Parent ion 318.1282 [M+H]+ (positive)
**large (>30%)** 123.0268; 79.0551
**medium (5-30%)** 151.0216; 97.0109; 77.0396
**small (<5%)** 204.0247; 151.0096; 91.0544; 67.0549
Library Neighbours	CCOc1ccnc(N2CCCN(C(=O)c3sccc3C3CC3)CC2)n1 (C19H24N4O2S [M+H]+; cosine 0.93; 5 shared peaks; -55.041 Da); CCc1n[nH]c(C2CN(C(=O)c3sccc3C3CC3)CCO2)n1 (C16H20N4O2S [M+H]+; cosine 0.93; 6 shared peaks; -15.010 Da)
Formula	C16H19N3O2S
Smiles	O=C(Nc1cnn(CC2CCCO2)c1)c1sccc1C1CC1
Name	3-cyclopropyl-N-{1-[(oxolan-2-yl)methyl]-1H-pyrazol-4-yl}thiophene-2-carboxamide
Instrument	Bruker timsTOF Pro 2
Collision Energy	60 eV
Ccs	180.4
